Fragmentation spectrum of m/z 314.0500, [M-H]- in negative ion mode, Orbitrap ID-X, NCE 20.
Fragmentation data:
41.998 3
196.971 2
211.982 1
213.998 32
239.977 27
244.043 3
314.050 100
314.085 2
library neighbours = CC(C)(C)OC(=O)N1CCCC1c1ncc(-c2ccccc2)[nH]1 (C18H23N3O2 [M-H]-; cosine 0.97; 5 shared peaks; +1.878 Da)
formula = C12H18BrN3O2
groups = carbamate, pyrrolidine, imidazole, aryl bromide
smiles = CC(C)(C)OC(=O)N1CCCC1c1ncc(Br)[nH]1
